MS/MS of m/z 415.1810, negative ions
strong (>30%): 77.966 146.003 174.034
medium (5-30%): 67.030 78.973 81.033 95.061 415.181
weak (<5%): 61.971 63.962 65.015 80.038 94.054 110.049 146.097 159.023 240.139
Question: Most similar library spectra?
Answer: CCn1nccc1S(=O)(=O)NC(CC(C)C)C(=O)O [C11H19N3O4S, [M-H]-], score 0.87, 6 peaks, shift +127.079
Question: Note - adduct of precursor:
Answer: [M-H]-
Question: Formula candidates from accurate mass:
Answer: C21H28N4O3S (+0.2 ppm), C21H25F5N2O (-1.0 ppm), C20H30ClFN2O4 (+1.1 ppm), C20H33ClN2O3S (-4.2 ppm); 61 CHNOPSFCl formulas within 5 ppm
Question: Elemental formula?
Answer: C21H28N4O3S
Question: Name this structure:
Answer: 1-[(1-ethyl-1H-imidazol-4-yl)sulfonyl]-N-(5,6,7,8-tetrahydronaphthalen-1-yl)piperidine-4-carboxamide
Question: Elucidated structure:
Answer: CCn1cnc(S(=O)(=O)N2CCC(C(=O)Nc3cccc4c3CCCC4)CC2)c1
Question: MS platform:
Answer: Orbitrap ID-X, MSn scans merged into one pseudo-MS2
Question: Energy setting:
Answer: stepped or merged NCE 20/40/45/60
